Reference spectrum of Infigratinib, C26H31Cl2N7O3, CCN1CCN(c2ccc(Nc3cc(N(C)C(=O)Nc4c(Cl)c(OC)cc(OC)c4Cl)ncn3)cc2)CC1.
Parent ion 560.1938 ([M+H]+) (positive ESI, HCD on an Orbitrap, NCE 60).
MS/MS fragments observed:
m/z        Int.       ion
--------------------------------
72.080     147        C4H10N+
84.081     115        C5H10N+
112.099    56         C6H12N2+
196.087    169        C12H10N3+
198.102    120
214.109    112        C11H12N5+
228.150    519
240.125    110        C13H14N5+
242.140    253        C13H16N5+
255.160    62
269.176    1000
313.214    392        C17H25N6+
